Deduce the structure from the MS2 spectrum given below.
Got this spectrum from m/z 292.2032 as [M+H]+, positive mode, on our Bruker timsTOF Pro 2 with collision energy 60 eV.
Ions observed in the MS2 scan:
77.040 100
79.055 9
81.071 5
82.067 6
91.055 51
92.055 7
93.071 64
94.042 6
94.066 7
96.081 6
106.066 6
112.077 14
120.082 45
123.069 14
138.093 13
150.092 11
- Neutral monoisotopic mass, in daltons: 291.1947
- What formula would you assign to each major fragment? 123.069 C7H9NO+; 120.082 C8H10N+; 93.071 C7H9+; 91.055 C7H7+; 77.040 C6H5+
- What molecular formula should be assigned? C16H25N3O2
- Determine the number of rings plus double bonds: 6
- Assigned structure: COc1c(C)cnc(CN2CCC(CC(N)=O)CC2)c1C
